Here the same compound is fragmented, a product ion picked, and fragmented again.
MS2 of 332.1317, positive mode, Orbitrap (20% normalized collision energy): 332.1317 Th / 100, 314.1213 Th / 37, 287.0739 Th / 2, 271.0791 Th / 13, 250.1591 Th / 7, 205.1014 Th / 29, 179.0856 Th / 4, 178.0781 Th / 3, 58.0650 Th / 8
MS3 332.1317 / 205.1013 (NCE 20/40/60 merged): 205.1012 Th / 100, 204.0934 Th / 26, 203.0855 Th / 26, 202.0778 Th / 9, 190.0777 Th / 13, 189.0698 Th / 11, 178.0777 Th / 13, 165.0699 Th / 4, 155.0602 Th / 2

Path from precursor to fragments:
C18H22NO3S+, minus C2H9NO3S gives C16H13+
Identify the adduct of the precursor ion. [M+H]+
What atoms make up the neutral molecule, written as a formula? C18H21NO3S
Proper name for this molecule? 6-[2-(dimethylamino)ethyl]-6,11-dihydrodibenzo[b,e]thiepin-11-ol 5,5-dioxide
Tentative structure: CN(C)CCC1c2ccccc2C(O)c2ccccc2S1(=O)=O
